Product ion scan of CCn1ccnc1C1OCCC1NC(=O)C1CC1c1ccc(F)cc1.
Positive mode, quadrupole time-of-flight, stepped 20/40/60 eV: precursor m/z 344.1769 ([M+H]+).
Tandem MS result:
> 30 % at m/z 145.045 / 164.119 / 344.178.
5–30 % at m/z 109.045 / 115.054 / 137.108 / 152.119 / 163.056 / 165.106 / 182.129.
CCS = 188.8
